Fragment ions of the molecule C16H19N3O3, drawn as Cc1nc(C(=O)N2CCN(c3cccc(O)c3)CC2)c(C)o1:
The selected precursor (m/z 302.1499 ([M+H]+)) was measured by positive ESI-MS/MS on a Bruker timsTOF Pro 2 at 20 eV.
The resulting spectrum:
+ up to 5%: 162.092 [C10H12NO+] 177.103 [C10H13N2O+] 284.140 [C16H18N3O2+]
++ 5 to 30%: 193.098 [C10H13N2O2+]
+++ over 30%: 124.040 [C6H6NO2+] 167.083 [C8H11N2O2+] 259.108 [C14H15N2O3+] 302.150 [C16H20N3O3+]
Collision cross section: 176.4
